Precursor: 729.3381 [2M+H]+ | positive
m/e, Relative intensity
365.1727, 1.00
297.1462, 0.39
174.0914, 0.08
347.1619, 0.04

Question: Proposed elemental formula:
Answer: C19H20N6O2
Question: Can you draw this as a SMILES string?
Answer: c1(C(=O)NCc2cccc(NC(=O)C3CC3)c2)nc2nc(C)cc(C)n2n1
Question: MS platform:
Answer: Bruker timsTOF Pro 2
Question: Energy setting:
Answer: 40 eV
Question: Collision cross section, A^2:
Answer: 258.9
